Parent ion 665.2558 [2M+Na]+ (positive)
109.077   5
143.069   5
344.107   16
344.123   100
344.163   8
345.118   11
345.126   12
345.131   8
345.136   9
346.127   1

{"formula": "C16H15N7O", "smiles": "n1ccn(CC)c1Cn1nnc2c(cnn2-c2ccccc2)c1=O", "instrument": "Bruker timsTOF Pro 2", "collision_energy": "60 eV", "ccs": "257.9"}
